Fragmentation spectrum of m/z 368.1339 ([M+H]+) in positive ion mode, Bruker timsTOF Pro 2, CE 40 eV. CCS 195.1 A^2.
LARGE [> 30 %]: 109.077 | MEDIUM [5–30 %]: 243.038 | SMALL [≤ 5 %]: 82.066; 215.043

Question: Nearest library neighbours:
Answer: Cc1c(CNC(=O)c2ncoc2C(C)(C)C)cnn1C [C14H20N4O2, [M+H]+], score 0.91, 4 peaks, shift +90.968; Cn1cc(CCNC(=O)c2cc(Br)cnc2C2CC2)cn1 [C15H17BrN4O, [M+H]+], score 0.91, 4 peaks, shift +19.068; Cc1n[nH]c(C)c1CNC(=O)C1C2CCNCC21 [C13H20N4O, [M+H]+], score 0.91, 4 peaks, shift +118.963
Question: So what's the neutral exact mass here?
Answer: 367.1256
Question: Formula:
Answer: C16H16F3N5O2
Question: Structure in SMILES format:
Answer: CC(NC(=O)c1ccc2c(c1)[nH]c(=O)n2CC(F)(F)F)c1cnn(C)c1
